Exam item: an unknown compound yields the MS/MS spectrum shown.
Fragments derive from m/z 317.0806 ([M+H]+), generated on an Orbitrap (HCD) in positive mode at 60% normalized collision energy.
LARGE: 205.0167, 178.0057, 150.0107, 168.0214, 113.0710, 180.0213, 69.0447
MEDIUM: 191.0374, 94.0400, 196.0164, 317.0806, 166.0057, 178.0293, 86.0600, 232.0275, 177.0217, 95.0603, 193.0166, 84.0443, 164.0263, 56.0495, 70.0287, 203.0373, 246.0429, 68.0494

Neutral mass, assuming [M+H]+: 317.0806 - 1.0073 = 316.0733 Da.
Accurate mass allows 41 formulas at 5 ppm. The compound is C15H13ClN4O2 (+2.0 ppm, 11 rings plus double bonds).
Peak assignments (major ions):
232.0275 C11H7ClN3O+, loss of C4H7NO
205.0167 C10H6ClN2O+, loss of C5H8N2O
177.0217 C9H6ClN2+, loss of C6H8N2O2
94.0400 C4H4N3+, loss of C11H10ClNO2
86.0600 C4H8NO+, loss of C11H6ClN3O
Record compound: 8-chloro-4-(4-morpholinyl)pyrimido[4,5-b][1,4]benzoxazepine [C15H13ClN4O2] C1CN(c2ncnc3c2N=Cc2cc(Cl)ccc2O3)CCO1
